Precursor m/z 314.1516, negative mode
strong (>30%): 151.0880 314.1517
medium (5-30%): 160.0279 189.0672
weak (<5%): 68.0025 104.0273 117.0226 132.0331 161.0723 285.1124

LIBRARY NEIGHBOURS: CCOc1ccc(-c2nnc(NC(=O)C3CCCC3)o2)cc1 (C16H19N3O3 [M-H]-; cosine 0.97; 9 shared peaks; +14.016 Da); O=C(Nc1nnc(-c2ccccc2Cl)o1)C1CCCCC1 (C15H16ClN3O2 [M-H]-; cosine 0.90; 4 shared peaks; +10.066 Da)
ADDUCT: [M-H]-
FORMULA: C17H21N3O3
PRECURSOR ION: C17H20N3O3-
SMILES: CCOc1ccc(-c2nnc(NC(=O)C3CCCCC3)o2)cc1
INSTRUMENT: Bruker timsTOF Pro 2
COLLISION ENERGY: 20/40/60 eV combined
CCS: 190.7
